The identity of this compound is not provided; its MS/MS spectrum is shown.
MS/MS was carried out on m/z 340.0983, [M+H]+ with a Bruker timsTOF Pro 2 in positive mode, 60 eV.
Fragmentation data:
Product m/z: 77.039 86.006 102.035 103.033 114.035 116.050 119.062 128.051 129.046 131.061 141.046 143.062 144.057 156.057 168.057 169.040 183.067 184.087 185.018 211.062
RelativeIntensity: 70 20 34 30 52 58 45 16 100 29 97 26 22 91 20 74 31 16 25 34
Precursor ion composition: C15H14N7OS+. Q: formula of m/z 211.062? C11H7N4O+. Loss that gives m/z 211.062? C4H7N3S. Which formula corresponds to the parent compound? C15H13N7OS. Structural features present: thioether; benzene ring; pyrazole; pyrimidine. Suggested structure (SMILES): n1cc2c(=O)[nH]c(SCCn3cncn3)nc2n1-c1ccccc1. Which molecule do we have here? 1-phenyl-6-{[2-(1H-1,2,4-triazol-1-yl)ethyl]sulfanyl}-1H,4H,5H-pyrazolo[3,4-d]pyrimidin-4-one.
